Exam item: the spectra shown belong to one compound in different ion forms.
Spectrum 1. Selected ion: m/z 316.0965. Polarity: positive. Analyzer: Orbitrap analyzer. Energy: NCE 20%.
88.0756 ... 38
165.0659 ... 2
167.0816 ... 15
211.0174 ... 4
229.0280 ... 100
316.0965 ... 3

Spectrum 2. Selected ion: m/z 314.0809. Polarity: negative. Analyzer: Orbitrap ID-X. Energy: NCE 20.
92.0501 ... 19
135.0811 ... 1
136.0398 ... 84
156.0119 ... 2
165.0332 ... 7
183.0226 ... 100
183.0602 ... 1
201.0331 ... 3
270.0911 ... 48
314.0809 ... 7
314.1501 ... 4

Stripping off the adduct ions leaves 315.0892 from 316.0965 as [M+H]+; 315.0882 from 314.0809 as [M-H]-.
Composition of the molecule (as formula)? C12H17N3O5S. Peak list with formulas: from the [M-H]- precursor, 270.0911 C11H16N3O3S-, 183.0226 C7H7N2O2S-, 165.0332 C4H9N2O3S-, 136.0398 C7H6NO2-, 92.0501 C6H6N-. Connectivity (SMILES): O=S(=O)(NCCc1cccc(C(=O)O)n1)N1CCOCC1.
